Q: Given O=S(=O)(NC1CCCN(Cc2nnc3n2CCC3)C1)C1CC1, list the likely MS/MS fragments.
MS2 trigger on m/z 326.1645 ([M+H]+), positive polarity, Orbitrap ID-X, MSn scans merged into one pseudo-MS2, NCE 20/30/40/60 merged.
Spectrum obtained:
strong (>30%): 217.101 [C9H17N2O2S+] 326.164 [C14H24N5O2S+]
medium (5-30%): 44.049 [C2H6N+] 70.065 [C4H8N+] 84.081 [C5H10N+] 110.071 [C5H8N3+] 111.092 [C6H11N2+] 152.082 206.129
weak (<5%): 42.034 [C2H4N+] 56.049 [C3H6N+] 82.065 [C5H8N+] 83.073 [C5H9N+] 96.081 [C6H10N+] 100.050 148.043 [C5H10NO2S+]
